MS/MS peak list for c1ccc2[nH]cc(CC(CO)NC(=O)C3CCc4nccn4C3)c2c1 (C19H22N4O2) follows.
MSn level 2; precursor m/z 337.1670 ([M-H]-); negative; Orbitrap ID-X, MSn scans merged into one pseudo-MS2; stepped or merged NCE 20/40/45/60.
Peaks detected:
**s (above 30% of base peak)** 337.1664 [C19H21N4O2-], 154.0661 [C11H8N-]
**m (5-30%)** 172.0763 [C11H10NO-], 164.0826 [C8H10N3O-], 147.0563 [C8H7N2O-], 146.0723 [C8H8N3-], 121.0771 [C7H9N2-], 106.0536 [C6H6N2-], 82.0408, 80.0379 [C4H4N2-], 41.9982 [CNO-]
**w (below 5%)** 117.0459 [C7H5N2-]
